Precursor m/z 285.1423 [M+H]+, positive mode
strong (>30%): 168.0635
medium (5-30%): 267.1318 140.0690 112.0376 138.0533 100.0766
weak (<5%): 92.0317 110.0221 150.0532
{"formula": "C11H19F3N2O3", "fragments": "267.1318 C11H18F3N2O2+, 168.0635 C6H9F3NO+, 140.0690 C5H9F3N+, 138.0533 C5H7F3N+, 112.0376 C3H5F3N+", "smiles": "CC(C)(O)CNC(=O)C1COCCN1CC(F)(F)F", "name": "N-(2-hydroxy-2-methylpropyl)-4-(2,2,2-trifluoroethyl)morpholine-3-carboxamide", "instrument": "Bruker timsTOF Pro 2", "collision_energy": "20/40/60 eV combined", "ccs": "157.3"}
